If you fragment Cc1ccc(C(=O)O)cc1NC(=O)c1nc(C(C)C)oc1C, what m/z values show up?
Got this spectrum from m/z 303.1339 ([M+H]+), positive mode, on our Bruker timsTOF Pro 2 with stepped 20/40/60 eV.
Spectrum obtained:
s (30-100%):
134.0607	152.0713
m (5-30%):
82.0659	106.0659	110.0243	110.0607	124.0763
Collision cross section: 175.6
